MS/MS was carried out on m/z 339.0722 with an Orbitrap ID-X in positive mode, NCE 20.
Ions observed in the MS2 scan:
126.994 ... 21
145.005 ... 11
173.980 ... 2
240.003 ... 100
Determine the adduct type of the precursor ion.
[M+H]+
What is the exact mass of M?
338.0645
Based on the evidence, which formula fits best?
C13H14ClF3N2O3
Report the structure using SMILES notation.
CCC(C)NC(=O)NC1(C(F)(F)F)Oc2ccc(Cl)cc2O1
